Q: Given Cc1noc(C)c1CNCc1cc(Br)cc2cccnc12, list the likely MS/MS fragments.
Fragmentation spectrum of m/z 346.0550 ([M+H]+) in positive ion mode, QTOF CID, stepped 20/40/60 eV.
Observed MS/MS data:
```
68.0504   10 (C4H6N+)
110.0609   100 (C6H8NO+)
141.0578   20 (C10H7N+)
219.9767   84 (C10H7BrN+)
234.9871   13 (C10H8BrN2+)
237.0027   74 (C10H10BrN2+)
249.0027   8 (C11H10BrN2+)
346.0556   38 (C16H17BrN3O+)
```
CCS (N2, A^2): 169.9
